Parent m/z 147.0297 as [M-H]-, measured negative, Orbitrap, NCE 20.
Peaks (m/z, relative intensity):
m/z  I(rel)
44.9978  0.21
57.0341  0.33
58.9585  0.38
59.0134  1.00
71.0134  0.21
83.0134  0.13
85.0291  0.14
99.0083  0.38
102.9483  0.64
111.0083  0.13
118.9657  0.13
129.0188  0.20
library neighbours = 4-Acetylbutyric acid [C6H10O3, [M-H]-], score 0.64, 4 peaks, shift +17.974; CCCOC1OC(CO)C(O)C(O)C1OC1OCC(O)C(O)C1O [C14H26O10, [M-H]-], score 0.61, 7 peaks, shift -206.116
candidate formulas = C5H8O5 (-1.3 ppm)
formula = C5H8O5
precursor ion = C5H7O5-
fragments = 129.0188 C5H5O4-, 111.0083 C5H3O3-, 99.0083 C4H3O3-, 85.0291 C4H5O2-, 71.0134 C3H3O2-, 59.0134 C2H3O2-, 57.0341 C3H5O-, 44.9978 CHO2-
